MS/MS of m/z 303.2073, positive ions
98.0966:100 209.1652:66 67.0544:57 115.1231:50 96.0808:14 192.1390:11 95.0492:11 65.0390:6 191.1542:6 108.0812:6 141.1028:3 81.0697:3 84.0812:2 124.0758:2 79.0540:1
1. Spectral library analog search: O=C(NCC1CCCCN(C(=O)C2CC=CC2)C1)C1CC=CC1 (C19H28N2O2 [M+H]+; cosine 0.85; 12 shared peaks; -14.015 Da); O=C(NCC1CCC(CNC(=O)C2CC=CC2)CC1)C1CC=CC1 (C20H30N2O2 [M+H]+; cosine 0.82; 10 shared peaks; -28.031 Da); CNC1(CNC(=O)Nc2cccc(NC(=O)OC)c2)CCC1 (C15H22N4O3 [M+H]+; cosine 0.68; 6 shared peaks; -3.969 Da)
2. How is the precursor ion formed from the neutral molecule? [M+H]+
3. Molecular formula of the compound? C18H26N2O2
4. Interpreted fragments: 209.1652 C12H21N2O+; 115.1231 C6H15N2+; 98.0966 C6H12N+; 96.0808 C6H10N+; 67.0544 C5H7+
5. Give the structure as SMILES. N1(C(=O)C2CC=CC2)CCCC(CNC(=O)C2CC=CC2)C1
6. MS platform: Bruker timsTOF Pro 2
7. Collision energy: 40 eV
8. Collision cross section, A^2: 175.6
